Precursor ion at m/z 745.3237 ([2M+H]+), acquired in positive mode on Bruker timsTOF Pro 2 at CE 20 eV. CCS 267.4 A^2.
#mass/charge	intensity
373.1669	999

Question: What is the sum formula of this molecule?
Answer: C22H20N4O2
Question: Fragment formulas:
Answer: 373.1669 C22H21N4O2+
